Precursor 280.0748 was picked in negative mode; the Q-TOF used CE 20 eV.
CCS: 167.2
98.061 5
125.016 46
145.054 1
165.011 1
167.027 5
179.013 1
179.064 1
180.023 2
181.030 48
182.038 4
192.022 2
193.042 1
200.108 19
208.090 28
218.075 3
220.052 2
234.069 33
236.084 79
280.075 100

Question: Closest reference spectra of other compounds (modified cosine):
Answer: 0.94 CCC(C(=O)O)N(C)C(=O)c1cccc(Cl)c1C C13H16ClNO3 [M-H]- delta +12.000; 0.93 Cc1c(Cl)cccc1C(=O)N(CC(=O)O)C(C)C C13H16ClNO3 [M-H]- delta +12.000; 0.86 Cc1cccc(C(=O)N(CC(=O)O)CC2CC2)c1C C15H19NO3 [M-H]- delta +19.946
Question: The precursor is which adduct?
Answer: [M-H]-
Question: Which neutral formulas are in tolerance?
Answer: C14H16ClNO3 (+0.7 ppm), C13H16NO4P (+1.4 ppm), C7H16ClN7OS (-1.7 ppm), C15H11F4N (-2.4 ppm); 31 CHNOPSFCl formulas within 10 ppm
Question: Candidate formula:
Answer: C14H16ClNO3
Question: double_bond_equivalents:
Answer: 7
Question: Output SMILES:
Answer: OC(=O)CN(CC1CC1)C(=O)c1cccc(Cl)c1C
